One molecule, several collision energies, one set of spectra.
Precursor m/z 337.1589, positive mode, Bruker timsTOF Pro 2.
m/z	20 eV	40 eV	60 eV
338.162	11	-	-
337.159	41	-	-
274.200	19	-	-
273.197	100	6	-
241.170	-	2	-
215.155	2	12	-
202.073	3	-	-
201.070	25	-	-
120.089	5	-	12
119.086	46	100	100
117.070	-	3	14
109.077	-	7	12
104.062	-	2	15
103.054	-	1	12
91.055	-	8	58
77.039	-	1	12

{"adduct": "[M+H]+", "formula": "C17H24N2O3S", "smiles": "COCCn1c(S(=O)(=O)Cc2cc(C)cc(C)c2)nc(C)c1C"}
